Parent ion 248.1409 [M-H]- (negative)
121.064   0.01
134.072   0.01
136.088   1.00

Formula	C13H19N3O2
Fragments	136.088 C7H10N3-
Smiles	CC(C)c1nccc(NC2CCCC2C(=O)O)n1
Instrument	Bruker timsTOF Pro 2
Collision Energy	40 eV
Ccs	165.3
